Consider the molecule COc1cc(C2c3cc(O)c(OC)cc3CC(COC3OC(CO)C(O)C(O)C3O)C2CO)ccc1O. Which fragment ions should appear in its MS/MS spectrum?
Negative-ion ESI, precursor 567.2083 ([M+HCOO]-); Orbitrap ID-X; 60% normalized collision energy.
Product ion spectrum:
59.013 999 C2H3O2-
71.013 421 C3H3O2-
344.124 395 C19H20O6-
101.024 208 C4H5O3-
109.029 203 C6H5O2-
313.106 184 C18H17O5-
85.029 170 C4H5O2-
241.050 127 C14H9O4-
89.024 127 C3H5O3-
159.045 123 C10H7O2-
173.060 116 C11H9O2-
311.090 111 C18H15O5-
255.065 108 C15H11O4-
73.029 102 C3H5O2-
113.024 102 C5H5O3-
299.091 94 C17H15O5-
83.013 88 C4H3O2-
329.101 86 C18H17O6-
189.055 72 C11H9O3-
359.148 70 C20H23O6-
